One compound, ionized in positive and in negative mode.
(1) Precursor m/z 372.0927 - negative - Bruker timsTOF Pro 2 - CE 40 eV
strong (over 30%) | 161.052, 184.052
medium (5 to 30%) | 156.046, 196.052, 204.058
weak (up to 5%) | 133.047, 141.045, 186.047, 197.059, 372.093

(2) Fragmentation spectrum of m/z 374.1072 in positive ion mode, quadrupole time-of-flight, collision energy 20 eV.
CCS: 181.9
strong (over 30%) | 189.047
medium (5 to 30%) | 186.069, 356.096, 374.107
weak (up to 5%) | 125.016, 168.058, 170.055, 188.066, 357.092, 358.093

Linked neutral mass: 373.1000 from 372.0927 as [M-H]-; 373.0999 from 374.1072 as [M+H]+
1. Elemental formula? C19H17ClFN3O2
2. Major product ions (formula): from the [M+H]+ precursor, 356.096 C19H16ClFN3O+; 186.069 C9H13ClNO+
3. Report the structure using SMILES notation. c1ccc(-c2n[nH]cc2C(=O)NCC(CO)c2ccc(Cl)cc2)c(F)c1
